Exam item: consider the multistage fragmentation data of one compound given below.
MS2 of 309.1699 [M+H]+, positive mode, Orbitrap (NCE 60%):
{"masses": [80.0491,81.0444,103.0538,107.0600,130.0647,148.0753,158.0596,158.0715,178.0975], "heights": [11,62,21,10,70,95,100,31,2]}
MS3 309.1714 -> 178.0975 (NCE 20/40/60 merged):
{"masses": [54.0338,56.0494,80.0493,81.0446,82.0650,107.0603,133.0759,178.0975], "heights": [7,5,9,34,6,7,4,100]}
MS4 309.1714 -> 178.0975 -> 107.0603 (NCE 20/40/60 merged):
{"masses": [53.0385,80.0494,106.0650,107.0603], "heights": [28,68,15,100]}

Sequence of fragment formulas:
C18H21N4O+ -(C9H9N)-> C9H12N3O+ -(C3H5NO)-> C6H7N2+
Deduce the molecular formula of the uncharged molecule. C18H20N4O. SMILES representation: c1(C2CCCN(C(=O)c3cccc4c3ccn4C)C2)cn[nH]c1.
